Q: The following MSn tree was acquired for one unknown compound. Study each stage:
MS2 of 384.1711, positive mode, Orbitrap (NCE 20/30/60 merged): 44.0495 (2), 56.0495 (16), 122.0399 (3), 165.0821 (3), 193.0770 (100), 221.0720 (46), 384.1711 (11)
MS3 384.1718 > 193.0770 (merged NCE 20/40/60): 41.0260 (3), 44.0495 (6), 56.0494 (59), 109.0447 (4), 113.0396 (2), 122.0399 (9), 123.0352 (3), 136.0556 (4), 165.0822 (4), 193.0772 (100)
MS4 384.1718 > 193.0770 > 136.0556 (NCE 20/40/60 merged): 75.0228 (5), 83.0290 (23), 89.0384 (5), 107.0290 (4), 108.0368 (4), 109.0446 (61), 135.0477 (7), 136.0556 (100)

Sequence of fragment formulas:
C21H23FN3O3+ -(C11H13NO2)-> C10H10FN2O+ -(C2H3NO)-> C8H7FN+
Which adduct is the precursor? [M+H]+
Proposed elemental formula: C21H22FN3O3
Identify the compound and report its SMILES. O=C(CN1CCN(c2ccc(F)cc2)C1=O)NCC1Cc2ccccc2CO1
